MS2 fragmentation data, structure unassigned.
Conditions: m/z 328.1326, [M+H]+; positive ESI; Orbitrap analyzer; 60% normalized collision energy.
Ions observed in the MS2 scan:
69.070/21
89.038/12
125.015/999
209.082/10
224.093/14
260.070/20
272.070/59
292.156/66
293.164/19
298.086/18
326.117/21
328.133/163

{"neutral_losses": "ClH (hydrogen chloride) to 292.156", "formula": "C17H18ClN5", "smiles": "c1cc(Cl)ccc1Cn1ncc2c(N3CCCCC3)ncnc21"}
